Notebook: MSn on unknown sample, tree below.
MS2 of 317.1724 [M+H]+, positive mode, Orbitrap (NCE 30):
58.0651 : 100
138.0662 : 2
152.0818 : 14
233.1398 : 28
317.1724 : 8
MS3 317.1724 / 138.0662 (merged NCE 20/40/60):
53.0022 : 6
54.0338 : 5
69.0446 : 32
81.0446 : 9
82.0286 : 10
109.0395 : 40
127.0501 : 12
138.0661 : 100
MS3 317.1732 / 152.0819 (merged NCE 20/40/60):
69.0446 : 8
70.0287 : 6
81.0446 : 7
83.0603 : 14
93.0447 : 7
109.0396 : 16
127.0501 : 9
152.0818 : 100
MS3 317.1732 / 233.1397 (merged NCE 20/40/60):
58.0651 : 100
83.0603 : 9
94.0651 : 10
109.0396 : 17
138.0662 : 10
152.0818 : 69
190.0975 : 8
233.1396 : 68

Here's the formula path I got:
C15H21N6O2+, minus C9H13N3O gives C6H8N3O+
C15H21N6O2+, minus C8H11N3O gives C7H10N3O+
C15H21N6O2+, minus C3H4N2O gives C12H17N4O+
formula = C15H20N6O2
smiles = COc1ccnc(N2CC3CN(Cc4nc(C)no4)CC3C2)n1
